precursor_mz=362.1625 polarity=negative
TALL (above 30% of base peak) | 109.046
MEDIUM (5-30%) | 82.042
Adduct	[M+HCOO]-
Candidate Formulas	C13H26F3NO2S (+2.1 ppm), C12H25F2NO6 (-2.2 ppm), C16H20FN5O (-2.8 ppm); 26 CHNOPSFCl formulas within 10 ppm
Formula	C16H20FN5O
Smiles	CC1CCc2c(F)cccc2C1NC(=O)NCc1ncnn1C
Instrument	Bruker timsTOF Pro 2
Collision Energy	60 eV
Ccs	184.7
